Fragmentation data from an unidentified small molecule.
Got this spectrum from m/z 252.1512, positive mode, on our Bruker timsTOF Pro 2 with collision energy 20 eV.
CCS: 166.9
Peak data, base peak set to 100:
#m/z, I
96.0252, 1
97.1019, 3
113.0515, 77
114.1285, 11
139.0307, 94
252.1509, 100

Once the [M+H]+ adduct is accounted for, M = 252.1512 - 1.0073 = 251.1439 Da.
formula_candidates=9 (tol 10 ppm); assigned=C13H18FN3O; error=+2.1 ppm; rdbe=6
The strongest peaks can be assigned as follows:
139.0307 C6H4FN2O+, loss of C7H15N
114.1285 C7H16N+, loss of C6H3FN2O
113.0515 C5H6FN2+, loss of C8H13NO
Fragmentation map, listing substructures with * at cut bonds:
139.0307 *C(=O)Nc1cncc(F)c1
114.1285 *NC1CCCCCC1
113.0515 *Nc1cncc(F)c1
Record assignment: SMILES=O=C(Nc1cncc(F)c1)NC1CCCCCC1; formula=C13H18FN3O
